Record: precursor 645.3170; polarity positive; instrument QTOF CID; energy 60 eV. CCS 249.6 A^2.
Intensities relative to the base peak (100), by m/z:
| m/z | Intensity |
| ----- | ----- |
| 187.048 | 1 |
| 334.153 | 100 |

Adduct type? [2M+Na]+. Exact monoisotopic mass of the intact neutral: 311.1634. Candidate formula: C18H21N3O2. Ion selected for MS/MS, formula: C36H42N6NaO4+. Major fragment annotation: 334.153 C18H21N3NaO2+. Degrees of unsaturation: 10. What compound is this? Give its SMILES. Cc1nn(C)c(=O)c(C(=O)N2CC(C)Cc3ccccc32)c1C.
